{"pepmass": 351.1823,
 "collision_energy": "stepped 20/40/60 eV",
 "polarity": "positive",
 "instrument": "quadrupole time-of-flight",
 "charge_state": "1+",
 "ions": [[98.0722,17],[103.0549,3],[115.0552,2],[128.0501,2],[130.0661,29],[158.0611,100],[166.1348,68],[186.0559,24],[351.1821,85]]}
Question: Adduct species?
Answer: [M+H]+
Question: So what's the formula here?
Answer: C20H22N4O2
Question: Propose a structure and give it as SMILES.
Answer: Cn1nc(C2CCCC2)cc1NC(=O)Cc1cc2ccccc2[nH]c1=O
Question: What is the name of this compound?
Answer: N-(3-cyclopentyl-1-methyl-1H-pyrazol-5-yl)-2-(2-oxo-1,2-dihydroquinolin-3-yl)acetamide
